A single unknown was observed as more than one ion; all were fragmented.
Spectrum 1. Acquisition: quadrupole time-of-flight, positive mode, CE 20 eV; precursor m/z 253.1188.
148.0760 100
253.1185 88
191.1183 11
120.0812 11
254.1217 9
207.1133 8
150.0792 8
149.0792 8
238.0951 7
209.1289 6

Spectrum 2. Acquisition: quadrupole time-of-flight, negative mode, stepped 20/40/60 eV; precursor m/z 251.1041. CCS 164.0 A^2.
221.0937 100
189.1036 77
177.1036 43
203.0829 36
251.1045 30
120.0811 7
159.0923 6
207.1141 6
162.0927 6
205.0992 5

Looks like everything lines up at 252.1115 from 253.1188 as [M+H]+, 252.1114 from 251.1041 as [M-H]- neutral.
formula: C12H16N2O4
fragments: from the [M-H]- precursor, 221.0937 C11H13N2O3-, 203.0829 C11H11N2O2-, 189.1036 C11H13N2O-, 177.1036 C10H13N2O-, 120.0811 C8H10N-
smiles: CN(C)c1cccc(C(=O)NC(CO)C(=O)O)c1
